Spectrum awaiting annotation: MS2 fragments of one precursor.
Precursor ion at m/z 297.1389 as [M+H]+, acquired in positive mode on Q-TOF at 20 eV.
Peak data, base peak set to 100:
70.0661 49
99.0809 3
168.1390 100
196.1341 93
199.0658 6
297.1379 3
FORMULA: C13H20N4O2S
SMILES: CC(C)(C)CC(=O)N1CCCC1C(=O)Nc1nncs1
